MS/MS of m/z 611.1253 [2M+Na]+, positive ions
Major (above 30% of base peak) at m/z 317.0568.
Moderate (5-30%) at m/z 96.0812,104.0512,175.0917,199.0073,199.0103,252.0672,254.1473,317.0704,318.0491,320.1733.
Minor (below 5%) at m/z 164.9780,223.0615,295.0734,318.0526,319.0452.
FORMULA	C13H14N2O4S
SMILES	C1COc2ccc(S(=O)(=O)n3nc(C)cc3C)cc2O1
NAME	1-(2,3-dihydro-1,4-benzodioxine-6-sulfonyl)-3,5-dimethyl-1H-pyrazole
INSTRUMENT	Bruker timsTOF Pro 2
COLLISION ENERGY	60 eV
CCS	240.5
